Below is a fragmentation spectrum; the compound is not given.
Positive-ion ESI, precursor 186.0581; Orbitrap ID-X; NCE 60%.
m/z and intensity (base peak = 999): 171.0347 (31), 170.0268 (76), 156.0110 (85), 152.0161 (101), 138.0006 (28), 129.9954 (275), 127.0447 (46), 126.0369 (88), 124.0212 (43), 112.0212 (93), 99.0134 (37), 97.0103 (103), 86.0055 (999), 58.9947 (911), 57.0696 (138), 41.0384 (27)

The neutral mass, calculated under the [M+H]+ assumption, is 186.0581 - 1.0073 = 185.0508 Da.
How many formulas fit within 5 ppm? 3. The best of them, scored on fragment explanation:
C8H11NO2S -1.2 ppm, 100%
C6H5F2N5 -2.6 ppm, 7%
C5H9F2NO4 +4.6 ppm, 5%
In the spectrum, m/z 86.0055 is attributed to C3H4NS+ from C8H11NO2S, which C6H5F2N5 cannot reproduce.
C8H11NO2S explains the most fragment signal, so it is taken as the formula (-1.2 ppm, 4 rings plus double bonds).
Annotated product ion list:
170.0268 C7H8NO2S+, loss of CH4
156.0110 C6H6NO2S+, loss of C2H6
152.0161 C7H6NOS+, loss of CH6O
129.9954 C4H4NO2S+, loss of butene (C4H8)
127.0447 C6H9NS+, loss of C2H3O2
126.0369 C6H8NS+, loss of C2H4O2
112.0212 C5H6NS+, loss of C3H6O2
86.0055 C3H4NS+, loss of C5H8O2
57.0696 C4H9+, loss of C4H3NO2S; butyl cation
Substructure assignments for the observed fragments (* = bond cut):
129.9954 *c1ncsc1C(=O)O
86.0055 *c1ncsc1*
57.0696 *C(C)(C)C
Assigned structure CC(C)(C)c1ncsc1C(=O)O; molecular formula C8H11NO2S.
